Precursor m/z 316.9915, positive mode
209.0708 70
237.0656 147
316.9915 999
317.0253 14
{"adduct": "[M+H]+", "formula": "C14H9BrN2O2", "fragments": "237.0656 C14H9N2O2+, 209.0708 C13H9N2O+", "smiles": "O=C(Nc1cccc2ncccc12)c1ccc(Br)o1", "instrument": "Orbitrap ID-X", "collision_energy": "NCE 20%"}
